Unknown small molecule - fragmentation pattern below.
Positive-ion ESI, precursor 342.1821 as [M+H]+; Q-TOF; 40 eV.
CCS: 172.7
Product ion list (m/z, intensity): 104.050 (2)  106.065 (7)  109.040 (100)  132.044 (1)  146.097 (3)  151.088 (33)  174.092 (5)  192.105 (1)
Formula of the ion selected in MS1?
C19H24N3O3+
State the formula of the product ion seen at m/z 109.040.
C5H5N2O+
Which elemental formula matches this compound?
C19H23N3O3
Substructure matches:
ester, lactam, benzene ring, pyrazole
Canonical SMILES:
O(CC1CC(=O)N(c2ccccc2)C1)C(=O)c1cnn(C(C)C)c1C
